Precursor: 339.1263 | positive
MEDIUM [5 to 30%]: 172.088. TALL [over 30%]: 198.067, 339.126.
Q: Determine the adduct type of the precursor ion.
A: [M+H]+
Q: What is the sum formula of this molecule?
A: C18H15FN4O2
Q: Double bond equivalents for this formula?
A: 13
Q: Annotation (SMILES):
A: COc1cccc(NC(=O)c2ccc(Nc3ncccn3)cc2)c1F
Q: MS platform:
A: Bruker timsTOF Pro 2
Q: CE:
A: 20 eV
Q: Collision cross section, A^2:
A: 183.1
